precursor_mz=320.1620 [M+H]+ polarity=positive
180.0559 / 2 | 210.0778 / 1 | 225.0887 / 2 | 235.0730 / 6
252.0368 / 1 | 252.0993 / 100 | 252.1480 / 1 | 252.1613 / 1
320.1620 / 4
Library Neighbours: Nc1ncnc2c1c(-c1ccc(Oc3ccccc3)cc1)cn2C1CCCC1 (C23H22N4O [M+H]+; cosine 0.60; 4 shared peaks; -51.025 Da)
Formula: C17H17N7
Fragments: 252.0993 C12H10N7+; 235.0730 C12H7N6+
Rdbe: 13
Class: Organoheterocyclic compounds > Pyridines and derivatives > Pyrazolylpyridines
Groups: pyridine, pyrazole, pyrimidine
Smiles: Nc1ncnc2c1c(-c1cnc3[nH]ccc3c1)nn2C1CCCC1
Instrument: Orbitrap ID-X
Collision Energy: 45% (normalized)
